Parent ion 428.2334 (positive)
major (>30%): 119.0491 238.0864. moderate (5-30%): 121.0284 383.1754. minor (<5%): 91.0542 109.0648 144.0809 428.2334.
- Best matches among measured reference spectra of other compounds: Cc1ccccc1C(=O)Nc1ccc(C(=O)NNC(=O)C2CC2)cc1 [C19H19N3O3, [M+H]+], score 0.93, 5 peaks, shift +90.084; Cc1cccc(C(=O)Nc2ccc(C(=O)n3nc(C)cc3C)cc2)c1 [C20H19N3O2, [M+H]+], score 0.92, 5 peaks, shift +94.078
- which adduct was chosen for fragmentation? [M+H]+
- Which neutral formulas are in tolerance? C27H29N3O2 (+0.3 ppm), C21H35Cl2N5 (-1.9 ppm), C17H35F2N5OS2 (+2.4 ppm), C17H35FN3O6P (+3.2 ppm), C25H34NO3P (-3.5 ppm); 45 CHNOPSFCl formulas within 5 ppm
- Formula: C27H29N3O2
- Annotate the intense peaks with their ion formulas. 383.1754 C25H23N2O2+; 238.0864 C15H12NO2+; 119.0491 C8H7O+
- List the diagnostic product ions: 91.0542 = benzyl/tropylium
- Which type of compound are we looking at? Benzene and substituted derivatives / Anilides
- Can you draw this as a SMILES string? Cc1ccccc1C(=O)Nc1ccc(C(=O)N2CCCC(N(C)C)c3ccccc32)cc1
- Which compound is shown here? Mozavaptan
- Instrument: Orbitrap ID-X
- Collision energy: merged NCE 15/20/60
